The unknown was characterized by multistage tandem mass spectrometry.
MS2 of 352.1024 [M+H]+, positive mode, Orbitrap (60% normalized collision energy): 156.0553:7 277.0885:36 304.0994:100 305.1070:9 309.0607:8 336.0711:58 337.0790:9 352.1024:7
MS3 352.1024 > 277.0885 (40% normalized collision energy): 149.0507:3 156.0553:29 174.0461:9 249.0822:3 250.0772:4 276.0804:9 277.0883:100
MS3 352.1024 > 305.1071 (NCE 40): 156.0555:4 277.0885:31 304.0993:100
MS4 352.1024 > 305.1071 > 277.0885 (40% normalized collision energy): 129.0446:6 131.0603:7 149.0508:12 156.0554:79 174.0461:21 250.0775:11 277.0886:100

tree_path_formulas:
C18H15FN5S+ -(CH3S)-> C17H12FN5+ -(CH2N)-> C16H10FN4+
Formula	C18H14FN5S
Smiles	CSc1nn(-c2ccccc2)c2ncnc(Nc3ccc(F)cc3)c12
